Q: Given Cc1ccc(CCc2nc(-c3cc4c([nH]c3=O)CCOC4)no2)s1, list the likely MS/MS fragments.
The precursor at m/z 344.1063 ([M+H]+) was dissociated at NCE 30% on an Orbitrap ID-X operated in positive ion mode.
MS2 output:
#m/e I Ion
111.026 0.29 C6H7S+
162.066 0.06 C8H8N3O+
192.076 1.00 C9H10N3O2+
